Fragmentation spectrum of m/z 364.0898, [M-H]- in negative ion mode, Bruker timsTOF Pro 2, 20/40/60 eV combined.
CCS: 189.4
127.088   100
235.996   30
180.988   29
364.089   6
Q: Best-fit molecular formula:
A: C17H20ClN3O2S
Q: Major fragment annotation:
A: 235.996 C11H7ClNOS-; 180.988 C9H6ClS-; 127.088 C6H11N2O-
Q: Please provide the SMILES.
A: Cc1c(CNC(=O)N2CCC(CC(N)=O)C2)sc2ccc(Cl)cc12
